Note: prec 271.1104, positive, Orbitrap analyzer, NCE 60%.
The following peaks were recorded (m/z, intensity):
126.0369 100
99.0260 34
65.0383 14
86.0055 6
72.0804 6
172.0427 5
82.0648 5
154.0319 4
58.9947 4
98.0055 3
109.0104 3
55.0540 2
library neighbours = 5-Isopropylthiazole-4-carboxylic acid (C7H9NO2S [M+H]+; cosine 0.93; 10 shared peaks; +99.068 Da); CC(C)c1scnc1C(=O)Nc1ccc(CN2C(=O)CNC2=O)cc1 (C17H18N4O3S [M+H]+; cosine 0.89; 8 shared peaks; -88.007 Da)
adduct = [M+H]+
candidate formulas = C10H20FO5P (-0.4 ppm), C11H20ClFO4 (-1.1 ppm), C12H18N2O3S (-2.6 ppm), C12H21ClF2S (+4.0 ppm); 14 CHNOPSFCl formulas within 5 ppm
formula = C12H18N2O3S
fragments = 154.0319 C7H8NOS+, 126.0369 C6H8NS+, 109.0104 C6H5S+, 86.0055 C3H4NS+, 82.0648 C5H8N+, 72.0804 C4H10N+
smiles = CCCN(CC(=O)O)C(=O)c1ncsc1C(C)C
